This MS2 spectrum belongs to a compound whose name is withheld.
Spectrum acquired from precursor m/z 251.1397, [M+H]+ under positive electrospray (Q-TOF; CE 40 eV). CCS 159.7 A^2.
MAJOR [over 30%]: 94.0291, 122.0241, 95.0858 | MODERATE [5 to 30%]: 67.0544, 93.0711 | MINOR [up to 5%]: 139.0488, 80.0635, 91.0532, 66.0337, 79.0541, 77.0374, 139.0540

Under [M+H]+, neutral M equals 251.1397 - 1.0073 = 250.1324 Da.
The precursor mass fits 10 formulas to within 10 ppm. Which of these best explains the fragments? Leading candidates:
C13H18N2O3 +2.7 ppm, 100%
C11H20F2N2S +3.6 ppm, 33%
C8H19ClN6O +6.1 ppm, 49%
C7H19N6O2P +6.8 ppm, 34%
C11H15FN6 -7.2 ppm, 79%
The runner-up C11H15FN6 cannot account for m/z 122.0241, which C13H18N2O3 explains as C6H4NO2+.
Fragment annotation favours C13H18N2O3, with a +2.7 ppm error and RDBE of 6.
What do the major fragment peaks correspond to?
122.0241 C6H4NO2+, loss of C7H15NO
95.0858 C7H11+, loss of C6H8N2O3
94.0291 C5H4NO+, loss of C8H15NO2
93.0711 C7H9+, loss of C6H10N2O3
67.0544 C5H7+, loss of C8H12N2O3
Correct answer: O=C(NC1CCC(CO)CC1)c1ncccc1O with formula C13H18N2O3
